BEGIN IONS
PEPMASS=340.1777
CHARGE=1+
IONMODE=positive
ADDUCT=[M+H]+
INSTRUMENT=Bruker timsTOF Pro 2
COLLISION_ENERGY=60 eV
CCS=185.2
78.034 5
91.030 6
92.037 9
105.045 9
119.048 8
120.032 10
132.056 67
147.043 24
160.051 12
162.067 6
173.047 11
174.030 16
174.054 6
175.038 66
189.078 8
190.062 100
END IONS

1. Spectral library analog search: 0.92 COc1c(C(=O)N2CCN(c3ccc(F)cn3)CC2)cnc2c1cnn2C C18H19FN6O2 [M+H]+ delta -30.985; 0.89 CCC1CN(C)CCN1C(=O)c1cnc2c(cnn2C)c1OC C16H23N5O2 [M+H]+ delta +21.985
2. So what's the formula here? C18H21N5O2
3. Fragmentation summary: 190.062 C9H8N3O2+; 175.038 C8H5N3O2+; 174.030 C8H4N3O2+; 160.051 C8H6N3O+; 132.056 C7H6N3+
4. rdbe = 11
5. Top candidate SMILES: COc1c(C(=O)NC(C)CNc2ccccc2)cnc2c1cnn2C
